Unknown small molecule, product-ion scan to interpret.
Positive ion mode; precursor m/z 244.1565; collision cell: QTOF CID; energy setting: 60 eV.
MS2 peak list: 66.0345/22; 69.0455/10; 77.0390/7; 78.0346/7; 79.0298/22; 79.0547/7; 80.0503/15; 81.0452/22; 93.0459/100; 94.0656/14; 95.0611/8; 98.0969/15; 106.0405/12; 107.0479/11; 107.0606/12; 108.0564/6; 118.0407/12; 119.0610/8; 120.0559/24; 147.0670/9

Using [M+H]+, the arithmetic 244.1565 - 1.0073 gives 243.1492 Da for M.
A 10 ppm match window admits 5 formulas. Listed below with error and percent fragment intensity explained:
C10H18FN5O -1.3 ppm, 81%
C13H17N5 +3.4 ppm, 100%
C12H22ClN3 -4.1 ppm, 33%
C7H19F2N5O2 -6.0 ppm, 29%
C12H21NO4 +8.9 ppm, 26%
Fragments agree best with C13H17N5, which has 8 rings plus double bonds and a +3.4 ppm error.
Can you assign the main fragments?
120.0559 C6H6N3+, loss of C7H12N2
118.0407 C6H4N3+, loss of C7H14N2
106.0405 C5H4N3+, loss of C8H14N2
98.0969 C6H12N+, loss of C7H6N4
81.0452 C4H5N2+, loss of C9H13N3
80.0503 C5H6N+, loss of C8H12N4
79.0298 C4H3N2+, loss of C9H15N3
Matched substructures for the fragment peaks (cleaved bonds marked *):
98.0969 *N1CCCC(C)C1
81.0452 *c1cncc(*)n1
80.0503 *C1CCCN(*)C1
79.0298 *c1cncc(*)n1
Confirmed: CC1CCCN(c2cncc(-n3cccn3)n2)C1 (C13H17N5).
